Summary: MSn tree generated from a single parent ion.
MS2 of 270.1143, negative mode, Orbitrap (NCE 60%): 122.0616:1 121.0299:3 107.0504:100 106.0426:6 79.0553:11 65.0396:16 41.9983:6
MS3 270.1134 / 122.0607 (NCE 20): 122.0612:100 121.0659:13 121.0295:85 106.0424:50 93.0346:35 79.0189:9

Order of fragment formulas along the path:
C16H16NO3-, minus C9H8O2 gives C7H8NO-
Adduct	[M-H]-
Formula	C16H17NO3
Smiles	COc1cccc(CNC(=O)Cc2cccc(O)c2)c1
